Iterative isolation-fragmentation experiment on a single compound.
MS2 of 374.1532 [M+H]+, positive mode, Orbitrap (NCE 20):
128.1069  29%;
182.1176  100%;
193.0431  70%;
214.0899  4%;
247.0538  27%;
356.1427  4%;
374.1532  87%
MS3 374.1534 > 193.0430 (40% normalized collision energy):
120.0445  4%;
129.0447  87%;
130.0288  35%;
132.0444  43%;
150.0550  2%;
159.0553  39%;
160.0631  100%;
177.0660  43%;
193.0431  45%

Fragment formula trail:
C19H24N3O3S+ -(C10H15NO2)-> C9H9N2OS+
State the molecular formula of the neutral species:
C19H23N3O3S
Annotation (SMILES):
O=C(CCSCc1nc(=O)c2ccccc2[nH]1)N1C2CCC1CC(O)C2
